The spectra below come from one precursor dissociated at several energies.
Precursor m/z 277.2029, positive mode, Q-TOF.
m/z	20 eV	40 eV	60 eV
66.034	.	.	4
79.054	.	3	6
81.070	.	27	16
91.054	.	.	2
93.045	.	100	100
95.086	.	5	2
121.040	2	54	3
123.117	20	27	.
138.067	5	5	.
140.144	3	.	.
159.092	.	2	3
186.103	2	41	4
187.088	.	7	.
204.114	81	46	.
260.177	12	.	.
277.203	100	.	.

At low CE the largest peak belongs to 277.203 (C15H25N4O+); by high CE, 93.045 (C5H5N2+) is largest.
1. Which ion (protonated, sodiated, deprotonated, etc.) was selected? [M+H]+
2. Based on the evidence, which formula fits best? C15H24N4O
3. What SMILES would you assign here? C1(C)(C)CC(NC(=O)c2cnc(C)cn2)CC(C)(C)N1
